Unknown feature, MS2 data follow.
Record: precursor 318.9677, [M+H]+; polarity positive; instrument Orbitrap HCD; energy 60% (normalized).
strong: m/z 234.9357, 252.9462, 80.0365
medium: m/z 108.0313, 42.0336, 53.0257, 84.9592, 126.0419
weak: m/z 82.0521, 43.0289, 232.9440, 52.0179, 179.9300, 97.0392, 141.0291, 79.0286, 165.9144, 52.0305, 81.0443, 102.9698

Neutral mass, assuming [M+H]+: 318.9677 - 1.0073 = 317.9604 Da.
Elemental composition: C8H7IN4O2, -3.0 ppm, RDBE 7.
Fragment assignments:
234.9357 C5H4IN2O+, loss of C3H4N2O
108.0313 C5H4N2O+, loss of C3H4IN2O
82.0521 C4H6N2+, loss of C4H2IN2O2
80.0365 C4H4N2+, loss of C4H4IN2O2
42.0336 C2H4N+, loss of C6H4IN3O2
Bond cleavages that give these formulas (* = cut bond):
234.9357 *C(=O)c1nn(C)cc1I
108.0313 *C(=O)c1nn(C)cc1*
82.0521 *c1cn(C)nc1*
80.0365 *c1cn(C)nc1*
The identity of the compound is c1c(I)c(C(=O)Nc2ccon2)nn1C, formula C8H7IN4O2.
